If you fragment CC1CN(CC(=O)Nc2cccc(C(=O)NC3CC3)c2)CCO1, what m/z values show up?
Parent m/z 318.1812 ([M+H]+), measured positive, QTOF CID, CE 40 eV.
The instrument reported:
70.065 <6> / 84.081 <10> / 96.081 <6> /
99.068 <5> / 112.076 <14> / 114.092 <100> /
203.082 <3>
Collision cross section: 183.0
